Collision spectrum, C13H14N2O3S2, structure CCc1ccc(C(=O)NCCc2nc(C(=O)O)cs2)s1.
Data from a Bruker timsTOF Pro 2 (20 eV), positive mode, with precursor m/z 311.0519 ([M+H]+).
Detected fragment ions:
Mass,Abundance,assignment
138.001,34,C6H4NOS+
139.022,100,C7H7OS+
156.012,83,C6H6NO2S+
156.048,20,C7H10NOS+
181.008,6,C7H5N2O2S+
199.018,10,C7H7N2O3S+
249.051,5,C12H13N2S2+
293.040,5,C13H13N2O2S2+
311.053,12,C13H15N2O3S2+
CCS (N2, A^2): 170.3
